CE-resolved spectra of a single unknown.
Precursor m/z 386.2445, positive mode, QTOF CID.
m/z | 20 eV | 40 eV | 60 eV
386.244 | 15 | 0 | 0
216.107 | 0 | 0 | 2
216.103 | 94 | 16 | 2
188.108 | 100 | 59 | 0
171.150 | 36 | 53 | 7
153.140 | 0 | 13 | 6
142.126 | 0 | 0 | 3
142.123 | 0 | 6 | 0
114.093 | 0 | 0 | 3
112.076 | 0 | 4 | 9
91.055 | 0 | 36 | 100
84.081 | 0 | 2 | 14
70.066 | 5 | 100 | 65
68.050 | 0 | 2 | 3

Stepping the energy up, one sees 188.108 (C12H14NO+) lose its lead to 91.055 (C7H7+).
Adduct	[M+H]+
Fragments	216.103 C13H14NO2+; 188.108 C12H14NO+; 171.150 C9H19N2O+; 153.140 C9H17N2+; 91.055 C7H7+; 84.081 C5H10N+; 70.066 C4H8N+
Formula	C22H31N3O3
Name	1-[1-(2-phenylacetyl)pyrrolidine-2-carbonyl]-N-propylpiperidine-3-carboxamide
Smiles	CCCNC(=O)C1CCCN(C(=O)C2CCCN2C(=O)Cc2ccccc2)C1
